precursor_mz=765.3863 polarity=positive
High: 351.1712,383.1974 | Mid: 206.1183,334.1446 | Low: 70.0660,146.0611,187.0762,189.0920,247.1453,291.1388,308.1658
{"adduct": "[2M+H]+", "formula": "C22H26N2O4", "fragments": "383.1974 C22H27N2O4+; 351.1712 C21H23N2O3+; 334.1446 C21H20NO3+; 206.1183 C12H16NO2+; 189.0920 C12H13O2+; 187.0762 C12H11O2+", "diagnostic_ions": "70.0660 = pyrrolinium (proline/pyrrolidine immonium)", "smiles": "COCc1cccc(CNC(=O)N2CCCC2c2cccc3c2OCCO3)c1", "name": "2-(2,3-dihydro-1,4-benzodioxin-5-yl)-N-{[3-(methoxymethyl)phenyl]methyl}pyrrolidine-1-carboxamide", "instrument": "Bruker timsTOF Pro 2", "collision_energy": "20/40/60 eV combined", "ccs": "266.5"}
